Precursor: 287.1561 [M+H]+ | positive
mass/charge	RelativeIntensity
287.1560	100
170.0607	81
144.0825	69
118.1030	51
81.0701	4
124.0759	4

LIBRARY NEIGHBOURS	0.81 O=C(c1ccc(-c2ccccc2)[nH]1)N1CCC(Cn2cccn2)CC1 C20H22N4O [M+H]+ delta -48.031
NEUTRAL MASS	286.1481
FORMULA	C17H19FN2O
SMILES	C(=O)(c1ccc(-c2ccccc2)[nH]1)N1CCCC(CF)C1
INSTRUMENT	Bruker timsTOF Pro 2
COLLISION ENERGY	20 eV
CCS	166.6
